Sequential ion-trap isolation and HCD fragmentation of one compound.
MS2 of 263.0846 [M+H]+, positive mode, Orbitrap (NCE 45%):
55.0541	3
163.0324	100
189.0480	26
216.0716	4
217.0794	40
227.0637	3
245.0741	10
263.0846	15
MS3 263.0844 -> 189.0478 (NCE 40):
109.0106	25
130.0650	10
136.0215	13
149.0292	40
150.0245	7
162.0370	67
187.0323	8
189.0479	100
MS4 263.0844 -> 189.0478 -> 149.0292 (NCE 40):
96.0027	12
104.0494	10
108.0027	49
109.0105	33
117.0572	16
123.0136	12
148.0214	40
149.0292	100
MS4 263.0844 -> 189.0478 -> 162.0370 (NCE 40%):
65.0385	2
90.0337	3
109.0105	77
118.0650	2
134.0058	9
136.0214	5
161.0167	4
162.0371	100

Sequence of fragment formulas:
C13H15N2O2S+ -(C3H6O2)-> C10H9N2S+ -(C2H2N)-> C8H7NS+
C13H15N2O2S+ -(C3H6O2)-> C10H9N2S+ -(CHN)-> C9H8NS+
Q: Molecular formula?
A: C13H14N2O2S
Q: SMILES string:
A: C(=O)(O)C1CCN(c2nc3ccccc3s2)CC1
Q: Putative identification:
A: 1-(1,3-benzothiazol-2-yl)piperidine-4-carboxylic acid
